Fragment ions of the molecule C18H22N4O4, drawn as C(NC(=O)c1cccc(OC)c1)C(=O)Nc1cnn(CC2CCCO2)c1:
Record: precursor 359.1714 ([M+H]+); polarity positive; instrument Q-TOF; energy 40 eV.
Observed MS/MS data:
mz,intensity,formula
77.0385,7,C6H5+
84.0556,3,C3H6N3+
85.0646,4,C5H9O+
92.0254,3,C4H2N3+
107.0492,19,C7H7O+
135.0444,100,C8H7O2+
168.1135,22,C8H14N3O+
